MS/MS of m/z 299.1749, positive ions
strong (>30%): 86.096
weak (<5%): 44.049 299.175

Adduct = [M+H]+
Formula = C18H22N2O2
Precursor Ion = C18H23N2O2+
Rdbe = 9
Smiles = CC(C)CC(N)C(=O)Nc1ccc(Oc2ccccc2)cc1
Instrument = Orbitrap ID-X
Collision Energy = 20% (normalized)
